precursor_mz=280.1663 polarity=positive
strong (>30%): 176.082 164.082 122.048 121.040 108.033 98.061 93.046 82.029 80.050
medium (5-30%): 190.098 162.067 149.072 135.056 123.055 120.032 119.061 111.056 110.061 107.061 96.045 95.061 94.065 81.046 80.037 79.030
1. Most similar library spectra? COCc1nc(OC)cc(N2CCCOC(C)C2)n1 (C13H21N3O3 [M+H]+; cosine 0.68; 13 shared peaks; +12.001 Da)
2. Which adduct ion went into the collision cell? [M+H]+
3. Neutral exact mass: 279.1583
4. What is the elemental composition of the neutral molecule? C14H21N3O3
5. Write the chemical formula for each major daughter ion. 176.082 C9H10N3O+; 164.082 C8H10N3O+; 122.048 C6H6N2O+; 121.040 C6H5N2O+; 108.033 C5H4N2O+; 98.061 C5H8NO+; 93.046 C5H5N2+; 82.029 C4H4NO+
6. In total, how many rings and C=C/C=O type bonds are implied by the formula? 6
7. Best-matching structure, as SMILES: COCc1nc(OC)cc(N2CCOC3(CCC3)C2)n1
8. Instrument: Bruker timsTOF Pro 2
9. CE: 60 eV
10. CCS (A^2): 166.1
